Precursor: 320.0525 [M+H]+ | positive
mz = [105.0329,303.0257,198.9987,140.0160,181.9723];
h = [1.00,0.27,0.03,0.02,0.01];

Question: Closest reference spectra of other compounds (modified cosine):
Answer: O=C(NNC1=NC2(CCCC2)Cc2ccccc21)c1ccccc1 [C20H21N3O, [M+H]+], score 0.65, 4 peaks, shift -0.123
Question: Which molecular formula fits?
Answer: C14H13N3O2S2
Question: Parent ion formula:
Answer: C14H14N3O2S2+
Question: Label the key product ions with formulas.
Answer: 303.0257 C14H11N2O2S2+; 105.0329 C7H5O+
Question: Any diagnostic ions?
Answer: 105.0329 = benzoyl
Question: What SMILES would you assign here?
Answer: Cc1cc(C(N)=O)c(NC(=S)NC(=O)c2ccccc2)s1
Question: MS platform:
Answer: Orbitrap ID-X
Question: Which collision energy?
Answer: NCE 20
